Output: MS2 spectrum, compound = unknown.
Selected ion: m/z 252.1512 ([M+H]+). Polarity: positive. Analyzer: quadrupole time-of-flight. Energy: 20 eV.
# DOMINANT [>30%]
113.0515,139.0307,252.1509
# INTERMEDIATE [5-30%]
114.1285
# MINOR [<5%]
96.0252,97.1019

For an [M+H]+ ion, the uncharged species has mass 252.1512 - 1.0073 = 251.1439 Da.
Accurate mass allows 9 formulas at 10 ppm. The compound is C13H18FN3O (+2.1 ppm, 6 rings plus double bonds).
Fragment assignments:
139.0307 C6H4FN2O+, loss of C7H15N
114.1285 C7H16N+, loss of C6H3FN2O
113.0515 C5H6FN2+, loss of C8H13NO
The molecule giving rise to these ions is O=C(Nc1cncc(F)c1)NC1CCCCCC1 (C13H18FN3O).
